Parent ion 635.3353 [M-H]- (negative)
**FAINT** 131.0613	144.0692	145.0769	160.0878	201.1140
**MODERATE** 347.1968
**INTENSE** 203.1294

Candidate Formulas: C30H54Cl2N4O6 (+0.8 ppm), C38H40N10 (-1.8 ppm), C31H58Cl2F3O3P (-4.2 ppm); 227 CHNOPSFCl formulas within 5 ppm
Formula: C38H40N10
Fragments: 347.1968 C20H23N6-; 160.0878 C9H10N3-; 131.0613 C8H7N2-
Smiles: Cc1ccc2nc(CN(CCN(Cc3nc4ccc(C)cc4[nH]3)Cc3nc4ccc(C)cc4[nH]3)Cc3nc4ccc(C)cc4[nH]3)[nH]c2c1
Instrument: Orbitrap ID-X
Collision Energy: NCE 60%
